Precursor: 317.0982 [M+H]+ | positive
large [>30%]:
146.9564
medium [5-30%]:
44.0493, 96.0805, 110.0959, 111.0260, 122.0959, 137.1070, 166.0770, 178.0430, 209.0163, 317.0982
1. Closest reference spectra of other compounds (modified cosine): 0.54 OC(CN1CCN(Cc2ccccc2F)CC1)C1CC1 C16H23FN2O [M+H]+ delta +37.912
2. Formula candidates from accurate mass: C16H16F4S (+0.1 ppm), C13H20N2O3S2 (-1.9 ppm), C11H11F3N6O2 (+4.3 ppm); 32 CHNOPSFCl formulas within 5 ppm
3. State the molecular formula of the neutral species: C13H20N2O3S2
4. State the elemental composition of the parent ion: C13H21N2O3S2+
5. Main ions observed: 146.9564 C4H3O2S2+; 122.0959 C8H12N+; 110.0959 C7H12N+
6. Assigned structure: COC1CCN(C2CN(S(=O)(=O)c3cccs3)C2)CC1
7. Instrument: Orbitrap ID-X
8. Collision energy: NCE 45%
